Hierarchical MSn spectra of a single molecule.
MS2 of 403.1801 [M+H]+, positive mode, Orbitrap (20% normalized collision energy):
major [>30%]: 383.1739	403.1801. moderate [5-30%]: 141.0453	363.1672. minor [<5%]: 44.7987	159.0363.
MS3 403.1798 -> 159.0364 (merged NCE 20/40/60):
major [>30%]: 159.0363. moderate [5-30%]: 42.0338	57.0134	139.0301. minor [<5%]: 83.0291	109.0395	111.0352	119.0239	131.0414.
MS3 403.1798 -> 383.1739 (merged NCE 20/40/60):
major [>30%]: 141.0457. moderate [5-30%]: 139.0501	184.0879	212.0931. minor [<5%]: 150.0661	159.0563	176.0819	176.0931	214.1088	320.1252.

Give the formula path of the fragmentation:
C18H21F2N8O+ -(C12H16N6)-> C6H5F2N2O+
C18H21F2N8O+ -(FH)-> C18H20FN8O+
1. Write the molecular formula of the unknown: C18H20F2N8O
2. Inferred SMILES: FC(F)c1nn(C)cc1C(=O)N1CC2CN(c3ncnc4c3ncn4C)CC2C1
